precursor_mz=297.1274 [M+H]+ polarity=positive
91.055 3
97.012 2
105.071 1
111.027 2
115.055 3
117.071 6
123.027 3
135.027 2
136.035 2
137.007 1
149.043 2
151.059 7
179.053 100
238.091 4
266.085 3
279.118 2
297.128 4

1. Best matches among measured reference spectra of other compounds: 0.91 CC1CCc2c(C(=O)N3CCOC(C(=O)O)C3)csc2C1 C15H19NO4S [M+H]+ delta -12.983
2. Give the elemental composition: C14H20N2O3S
3. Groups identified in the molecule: amide, alcohol, thiophene
4. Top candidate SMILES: CNC(=O)C(O)CNC(=O)c1csc2c1CCC(C)C2
5. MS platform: Bruker timsTOF Pro 2
6. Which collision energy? 20/40/60 eV combined
7. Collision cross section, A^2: 171.9
